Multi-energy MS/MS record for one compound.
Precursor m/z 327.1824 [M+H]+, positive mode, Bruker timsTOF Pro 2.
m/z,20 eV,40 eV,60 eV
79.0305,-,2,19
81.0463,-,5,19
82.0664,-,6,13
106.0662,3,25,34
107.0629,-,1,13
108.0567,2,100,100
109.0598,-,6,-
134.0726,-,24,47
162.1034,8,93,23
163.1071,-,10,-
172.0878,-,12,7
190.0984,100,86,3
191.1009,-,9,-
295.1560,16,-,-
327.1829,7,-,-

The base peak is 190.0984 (C10H12N3O+) when the collision energy is low and 108.0567 (C5H6N3+) when it is high.
Question: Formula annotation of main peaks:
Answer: 295.1560 C17H19N4O+, 190.0984 C10H12N3O+, 172.0878 C10H10N3+, 162.1034 C9H12N3+, 134.0726 C7H8N3+, 108.0567 C5H6N3+, 107.0629 C6H7N2+, 106.0662 C7H8N+
Question: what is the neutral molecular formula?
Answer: C18H22N4O2
Question: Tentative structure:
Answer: COCc1ccc(NC(=O)C2CCN(c3cnccn3)CC2)cc1
